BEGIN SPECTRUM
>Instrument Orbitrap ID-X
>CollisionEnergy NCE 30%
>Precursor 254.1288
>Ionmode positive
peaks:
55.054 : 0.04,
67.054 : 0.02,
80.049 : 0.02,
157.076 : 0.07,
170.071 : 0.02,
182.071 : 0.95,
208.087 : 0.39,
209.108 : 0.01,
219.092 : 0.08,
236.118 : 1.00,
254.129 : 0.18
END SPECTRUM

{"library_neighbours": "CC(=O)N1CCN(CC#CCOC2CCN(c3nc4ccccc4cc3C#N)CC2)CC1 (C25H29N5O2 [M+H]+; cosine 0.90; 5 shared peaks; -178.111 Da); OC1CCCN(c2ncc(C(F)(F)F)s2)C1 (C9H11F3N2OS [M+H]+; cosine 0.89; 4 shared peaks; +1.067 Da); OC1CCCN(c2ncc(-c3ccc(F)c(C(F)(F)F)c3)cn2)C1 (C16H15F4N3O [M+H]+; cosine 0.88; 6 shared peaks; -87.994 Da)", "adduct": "[M+H]+", "formula": "C15H15N3O", "smiles": "N#Cc1cc2ccccc2nc1N1CCC(O)CC1"}
